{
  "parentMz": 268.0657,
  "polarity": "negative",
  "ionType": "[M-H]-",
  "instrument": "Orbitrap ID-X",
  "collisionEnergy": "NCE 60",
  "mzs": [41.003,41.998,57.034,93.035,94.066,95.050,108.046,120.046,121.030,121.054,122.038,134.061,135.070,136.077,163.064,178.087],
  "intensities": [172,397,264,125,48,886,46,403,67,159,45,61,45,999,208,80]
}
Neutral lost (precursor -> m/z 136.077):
C4H4O3S
What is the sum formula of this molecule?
C12H15NO4S
Double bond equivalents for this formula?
6
Proposed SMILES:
N(C(=O)c1cc(C)oc1C)C1(C(=O)O)CCSC1
